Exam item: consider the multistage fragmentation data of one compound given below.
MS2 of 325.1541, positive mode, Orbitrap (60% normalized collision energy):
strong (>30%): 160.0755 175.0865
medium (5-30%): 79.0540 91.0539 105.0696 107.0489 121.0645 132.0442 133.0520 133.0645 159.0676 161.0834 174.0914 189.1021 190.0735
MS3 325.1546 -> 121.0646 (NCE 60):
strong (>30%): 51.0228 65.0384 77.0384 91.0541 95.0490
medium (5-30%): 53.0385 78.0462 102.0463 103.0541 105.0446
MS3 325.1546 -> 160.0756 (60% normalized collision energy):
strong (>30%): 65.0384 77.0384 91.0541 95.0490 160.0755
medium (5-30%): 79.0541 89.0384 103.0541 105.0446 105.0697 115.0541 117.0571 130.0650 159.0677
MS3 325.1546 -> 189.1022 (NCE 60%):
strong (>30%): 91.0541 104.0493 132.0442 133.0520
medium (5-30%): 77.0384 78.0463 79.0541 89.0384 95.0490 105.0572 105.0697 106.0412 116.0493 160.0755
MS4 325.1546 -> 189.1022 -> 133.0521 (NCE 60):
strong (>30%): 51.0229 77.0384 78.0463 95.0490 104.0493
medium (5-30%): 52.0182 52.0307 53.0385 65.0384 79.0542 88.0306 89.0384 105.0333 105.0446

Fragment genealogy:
C19H21N2O3+ -(C11H12N2O2)-> C8H9O+
C19H21N2O3+ -(C9H11NO2)-> C10H10NO+
C19H21N2O3+ -(C8H8O2)-> C11H13N2O+ -(C3H6N)-> C8H7NO+
Q: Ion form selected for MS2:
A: [M+H]+
Q: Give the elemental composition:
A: C19H20N2O3
Q: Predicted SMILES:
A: Cc1ccc(OCC(=O)NN=C2CCOc3c(C)cccc32)cc1
